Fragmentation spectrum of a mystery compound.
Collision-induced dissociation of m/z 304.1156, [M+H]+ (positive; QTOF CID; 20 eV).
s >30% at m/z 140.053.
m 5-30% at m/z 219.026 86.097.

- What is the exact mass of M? 303.1075
- Which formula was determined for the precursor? C12H22N3O2S2+
- Assign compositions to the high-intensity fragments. 219.026 C7H11N2O2S2+, 140.053 C7H10NS+, 86.097 C5H12N+
- Any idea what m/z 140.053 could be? C7H10NS+
- Which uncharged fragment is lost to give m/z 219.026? C5H11N
- What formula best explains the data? C12H21N3O2S2
- RDBE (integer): 4
- Detected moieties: sulfonamide, pyrrolidine, thiazole
- Proposed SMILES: Cc1csc(C(C)(C)NS(=O)(=O)N2CCCC2C)n1
- Identified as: 2-methyl-N-[2-(4-methyl-1,3-thiazol-2-yl)propan-2-yl]pyrrolidine-1-sulfonamide
